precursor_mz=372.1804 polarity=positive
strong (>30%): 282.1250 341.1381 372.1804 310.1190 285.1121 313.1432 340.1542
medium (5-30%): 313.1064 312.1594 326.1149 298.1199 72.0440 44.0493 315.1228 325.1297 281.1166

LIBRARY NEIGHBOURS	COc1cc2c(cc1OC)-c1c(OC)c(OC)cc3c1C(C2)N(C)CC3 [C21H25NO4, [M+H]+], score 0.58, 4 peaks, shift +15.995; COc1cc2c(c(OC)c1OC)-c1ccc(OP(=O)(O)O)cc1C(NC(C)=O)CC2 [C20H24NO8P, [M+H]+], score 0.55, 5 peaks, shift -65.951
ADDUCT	[M+H]+
FORMULA	C21H25NO5
PRECURSOR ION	C21H26NO5+
FRAGMENTS	341.1381 C20H21O5+; 310.1190 C19H18O4+; 282.1250 C18H18O3+
NEUTRAL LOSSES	CH5N (methylamine) to 341.1381
NP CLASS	Alkaloids; Tyrosine alkaloids
SMILES	CNC1CCc2cc(OC)c(OC)c(OC)c2-c2ccc(OC)c(=O)cc21
NAME	Demecolcine
REPORTED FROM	Colchicum autumnale, Colchicum robustum, Colchicum speciosum, Colchicum schimperi, among others
INSTRUMENT	Orbitrap ID-X
COLLISION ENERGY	30% (normalized)
